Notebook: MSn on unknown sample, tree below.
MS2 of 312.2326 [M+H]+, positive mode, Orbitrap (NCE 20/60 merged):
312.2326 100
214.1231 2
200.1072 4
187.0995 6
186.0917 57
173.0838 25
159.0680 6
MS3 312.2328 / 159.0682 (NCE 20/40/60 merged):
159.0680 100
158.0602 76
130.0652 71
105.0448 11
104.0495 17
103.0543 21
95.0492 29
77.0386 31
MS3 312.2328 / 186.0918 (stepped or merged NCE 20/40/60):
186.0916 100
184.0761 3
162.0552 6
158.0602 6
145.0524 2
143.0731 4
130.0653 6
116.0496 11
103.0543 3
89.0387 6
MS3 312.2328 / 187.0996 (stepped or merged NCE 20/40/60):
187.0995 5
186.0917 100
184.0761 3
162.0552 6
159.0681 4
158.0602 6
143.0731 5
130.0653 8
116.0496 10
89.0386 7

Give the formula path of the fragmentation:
C21H30NO+, minus C11H21 gives C10H9NO+
C21H30NO+, minus C9H18 gives C12H12NO+
C21H30NO+, minus C9H17 gives C12H13NO+
Give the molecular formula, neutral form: C21H29NO
Is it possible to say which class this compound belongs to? Quinolones and derivatives
What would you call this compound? (Z)-1-Methyl-2-(undec-6-enyl)quinolin-4(1H)-one
Give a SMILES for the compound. CCCCC=CCCCCCc1cc(=O)c2ccccc2n1C
What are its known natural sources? Tetradium ruticarpum
